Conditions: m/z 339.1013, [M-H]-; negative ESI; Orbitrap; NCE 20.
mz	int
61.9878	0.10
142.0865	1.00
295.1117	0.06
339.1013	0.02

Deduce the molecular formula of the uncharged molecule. C15H20N2O5S. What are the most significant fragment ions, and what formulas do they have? 295.1117 C14H19N2O3S-, 142.0865 C7H12NO2-. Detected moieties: carboxylic acid; sulfone; urea; benzene ring; piperidine. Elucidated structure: CS(=O)(=O)c1ccc(NC(=O)N2CCCC(CC(=O)O)C2)cc1.
